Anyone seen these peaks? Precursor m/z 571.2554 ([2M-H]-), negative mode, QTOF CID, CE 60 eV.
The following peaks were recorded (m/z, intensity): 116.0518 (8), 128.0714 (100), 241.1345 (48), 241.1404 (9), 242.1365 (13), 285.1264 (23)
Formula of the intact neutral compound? C16H18N2O3. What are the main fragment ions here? 285.1264 C16H17N2O3-, 241.1345 C15H17N2O-, 128.0714 C6H10NO2-, 116.0518 C8H6N-. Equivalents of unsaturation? 9. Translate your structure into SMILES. C(C(=O)N1CCCC(C(=O)O)C1)n1ccc2ccccc21.
